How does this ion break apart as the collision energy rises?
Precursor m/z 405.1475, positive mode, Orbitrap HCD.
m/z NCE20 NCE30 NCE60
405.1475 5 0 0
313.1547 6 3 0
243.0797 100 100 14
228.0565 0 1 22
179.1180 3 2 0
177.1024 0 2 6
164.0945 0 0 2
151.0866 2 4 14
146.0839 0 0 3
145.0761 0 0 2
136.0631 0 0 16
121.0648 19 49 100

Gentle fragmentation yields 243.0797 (C10H15N2O3S+) as the main ion, while stronger fragmentation makes 121.0648 (C8H9O+) the main ion.
Question: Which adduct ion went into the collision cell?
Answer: [M+H]+
Question: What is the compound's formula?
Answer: C20H24N2O5S
Question: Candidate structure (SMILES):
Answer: COc1ccc(CCC(=O)Nc2cc(N3CCCS3(=O)=O)ccc2OC)cc1
